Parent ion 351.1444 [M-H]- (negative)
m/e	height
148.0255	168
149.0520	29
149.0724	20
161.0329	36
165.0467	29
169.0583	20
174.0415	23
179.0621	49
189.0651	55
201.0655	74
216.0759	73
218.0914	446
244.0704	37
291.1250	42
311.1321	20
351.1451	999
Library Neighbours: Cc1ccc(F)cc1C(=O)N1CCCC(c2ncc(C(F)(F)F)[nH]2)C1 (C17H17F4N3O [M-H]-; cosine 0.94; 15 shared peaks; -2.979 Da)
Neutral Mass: 352.1511
Formula: C17H19F3N4O
Fragments: 218.0914 C9H11F3N3-; 201.0655 C9H8F3N2-; 148.0255 C5H3F3N2-
Groups: amide, pyridine, piperidine, imidazole, trifluoromethyl
Smiles: CCc1cnccc1C(=O)N1CCCC(c2ncc(C(F)(F)F)[nH]2)C1
Instrument: Bruker timsTOF Pro 2
Collision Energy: 40 eV
Ccs: 179.3
